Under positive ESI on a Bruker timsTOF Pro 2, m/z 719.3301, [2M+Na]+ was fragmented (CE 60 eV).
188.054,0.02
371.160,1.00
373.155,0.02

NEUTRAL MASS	348.1699
FORMULA	C19H20N6O
SMILES	O=C(NCc1nnc2n1CCC2)c1cc(C2CC2)nn1-c1ccccc1
